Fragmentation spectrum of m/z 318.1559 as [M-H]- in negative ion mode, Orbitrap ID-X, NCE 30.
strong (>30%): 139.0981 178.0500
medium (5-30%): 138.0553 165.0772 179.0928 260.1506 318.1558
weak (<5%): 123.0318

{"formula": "C15H21N5O3", "smiles": "[nH]1nc(NC(=O)Cn2cc(OC)c(=O)cc2C)nc1CC(C)C"}
